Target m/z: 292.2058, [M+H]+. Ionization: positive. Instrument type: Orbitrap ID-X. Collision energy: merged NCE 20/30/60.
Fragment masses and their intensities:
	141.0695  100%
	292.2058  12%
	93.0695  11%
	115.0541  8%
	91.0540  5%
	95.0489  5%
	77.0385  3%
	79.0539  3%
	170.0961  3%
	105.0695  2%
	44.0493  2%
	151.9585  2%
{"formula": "C21H25N", "class": "Benzenoids > Naphthalenes", "groups": "tertiary amine, benzene ring, alkyne", "name": "terbinafine", "smiles": "c1ccc2c(CN(C)CC=CC#CC(C)(C)C)cccc2c1"}
